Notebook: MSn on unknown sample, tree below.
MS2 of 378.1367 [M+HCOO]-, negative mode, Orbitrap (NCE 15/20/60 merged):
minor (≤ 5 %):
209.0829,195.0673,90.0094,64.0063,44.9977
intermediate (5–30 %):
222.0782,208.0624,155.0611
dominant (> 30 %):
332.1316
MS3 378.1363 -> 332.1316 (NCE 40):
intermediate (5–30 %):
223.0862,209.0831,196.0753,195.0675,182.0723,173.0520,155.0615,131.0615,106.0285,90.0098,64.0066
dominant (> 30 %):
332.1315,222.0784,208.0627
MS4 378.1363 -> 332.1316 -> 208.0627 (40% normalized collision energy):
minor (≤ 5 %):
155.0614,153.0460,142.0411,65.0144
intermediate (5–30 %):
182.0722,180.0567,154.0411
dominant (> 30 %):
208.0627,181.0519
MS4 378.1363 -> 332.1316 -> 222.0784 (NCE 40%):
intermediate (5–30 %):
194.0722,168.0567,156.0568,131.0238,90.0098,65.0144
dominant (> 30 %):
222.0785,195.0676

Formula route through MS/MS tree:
C20H17FN5O2- -(CH2O2)-> C19H15FN5- -(C8H9F)-> C11H6N5-
C20H17FN5O2- -(CH2O2)-> C19H15FN5- -(C7H7F)-> C12H8N5-
FORMULA: C19H16FN5
SMILES: Cc1ccccc1-n1ncc2c(NCc3ccc(F)cc3)ncnc21
